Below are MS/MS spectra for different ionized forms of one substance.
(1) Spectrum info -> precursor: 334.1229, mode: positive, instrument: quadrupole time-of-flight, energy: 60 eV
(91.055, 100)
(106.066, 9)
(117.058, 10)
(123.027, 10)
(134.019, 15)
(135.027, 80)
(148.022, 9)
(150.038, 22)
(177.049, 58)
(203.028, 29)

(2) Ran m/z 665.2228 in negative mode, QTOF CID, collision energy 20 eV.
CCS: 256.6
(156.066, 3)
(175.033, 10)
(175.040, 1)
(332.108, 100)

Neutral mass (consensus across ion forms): 333.1156 from 334.1229 as [M+H]+, 333.1150 from 665.2228 as [2M-H]-
Which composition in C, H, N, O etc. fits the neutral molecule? C16H19N3O3S
Write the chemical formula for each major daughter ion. from the [2M-H]- precursor, 332.108 C16H18N3O3S-; 175.033 C9H7N2S-
Which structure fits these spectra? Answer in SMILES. O=C(NCC1(O)CCOCC1)Nc1ncc(-c2ccccc2)s1
